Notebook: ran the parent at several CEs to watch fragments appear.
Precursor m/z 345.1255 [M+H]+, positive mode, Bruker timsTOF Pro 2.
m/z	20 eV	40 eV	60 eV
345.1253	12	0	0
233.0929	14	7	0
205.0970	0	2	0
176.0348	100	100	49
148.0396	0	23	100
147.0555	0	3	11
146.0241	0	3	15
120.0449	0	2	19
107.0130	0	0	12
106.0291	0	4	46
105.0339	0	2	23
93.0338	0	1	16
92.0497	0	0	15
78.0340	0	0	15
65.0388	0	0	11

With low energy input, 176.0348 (C9H6NO3+) is the prominent product ion; with high energy input, 148.0396 (C8H6NO2+) is.
Fragment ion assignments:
176.0348 C9H6NO3+; 148.0396 C8H6NO2+; 147.0555 C8H7N2O+; 146.0241 C8H4NO2+; 120.0449 C7H6NO+; 106.0291 C6H4NO+; 105.0339 C7H5O+; 93.0338 C6H5O+
Chemical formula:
C18H17FN2O4
Top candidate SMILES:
CC(COc1cccc(F)c1)NC(=O)c1cccc2c1OCC(=O)N2
